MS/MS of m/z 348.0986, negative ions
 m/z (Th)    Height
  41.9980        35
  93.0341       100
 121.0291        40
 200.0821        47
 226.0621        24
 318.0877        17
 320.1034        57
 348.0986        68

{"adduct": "[M-H]-", "neutral_mass": "349.1063", "formula": "C19H15N3O4", "precursor_ion": "C19H14N3O4-", "fragments": "320.1034 C18H14N3O3-; 200.0821 C11H10N3O-; 93.0341 C6H5O-", "smiles": "c1(-c2ccc(=O)n(C)n2)ccc(NC(=O)c2ccc3c(c2)OCO3)cc1", "instrument": "Orbitrap ID-X", "collision_energy": "NCE 45"}
